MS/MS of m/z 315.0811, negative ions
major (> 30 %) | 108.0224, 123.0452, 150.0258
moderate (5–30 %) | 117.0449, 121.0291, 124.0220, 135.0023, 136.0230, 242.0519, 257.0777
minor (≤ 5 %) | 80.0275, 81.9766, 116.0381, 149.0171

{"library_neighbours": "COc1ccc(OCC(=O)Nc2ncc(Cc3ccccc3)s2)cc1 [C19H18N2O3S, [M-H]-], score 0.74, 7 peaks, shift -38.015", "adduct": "[M-H]-", "formula": "C16H16N2O3S", "groups": "amide, methoxy, nitrile, benzene ring, thiophene", "smiles": "CCc1cc(C#N)c(NC(=O)COc2cccc(OC)c2)s1", "name": "N-(3-cyano-5-ethylthiophen-2-yl)-2-(3-methoxyphenoxy)acetamide", "instrument": "Bruker timsTOF Pro 2", "collision_energy": "40 eV", "ccs": "174.4"}
